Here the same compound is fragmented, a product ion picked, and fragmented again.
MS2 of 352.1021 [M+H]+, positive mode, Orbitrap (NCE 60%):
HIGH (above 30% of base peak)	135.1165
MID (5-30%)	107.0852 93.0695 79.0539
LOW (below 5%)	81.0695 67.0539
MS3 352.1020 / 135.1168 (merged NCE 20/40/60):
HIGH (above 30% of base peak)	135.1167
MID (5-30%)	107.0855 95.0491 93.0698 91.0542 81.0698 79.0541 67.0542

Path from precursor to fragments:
C16H23BrN3O+, minus C6H8BrN3O gives C10H15+
1. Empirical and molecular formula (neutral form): C16H22BrN3O
2. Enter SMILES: C12(NC(=O)CCn3cc(Br)cn3)CC3CC(CC(C3)C1)C2
